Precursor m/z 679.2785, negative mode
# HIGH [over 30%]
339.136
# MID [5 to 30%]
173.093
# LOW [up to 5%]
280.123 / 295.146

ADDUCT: [2M-H]-
FORMULA: C16H21FN2O5
SMILES: COc1ccc(CC(=O)N2CC(O)C(N(C)CC(=O)O)C2)cc1F
INSTRUMENT: Bruker timsTOF Pro 2
COLLISION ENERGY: 40 eV
CCS: 248.4
